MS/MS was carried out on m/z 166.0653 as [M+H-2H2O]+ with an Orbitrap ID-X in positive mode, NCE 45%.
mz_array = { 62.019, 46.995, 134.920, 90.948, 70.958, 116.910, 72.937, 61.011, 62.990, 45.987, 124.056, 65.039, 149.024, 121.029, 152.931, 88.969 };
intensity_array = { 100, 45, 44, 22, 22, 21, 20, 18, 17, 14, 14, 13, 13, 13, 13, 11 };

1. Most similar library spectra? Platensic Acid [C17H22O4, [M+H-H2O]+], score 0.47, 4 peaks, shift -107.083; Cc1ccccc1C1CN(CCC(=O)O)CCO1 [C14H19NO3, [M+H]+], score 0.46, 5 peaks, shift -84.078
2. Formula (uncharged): C12H11NO2
3. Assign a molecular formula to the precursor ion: C12H8N+
4. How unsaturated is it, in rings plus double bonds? 8
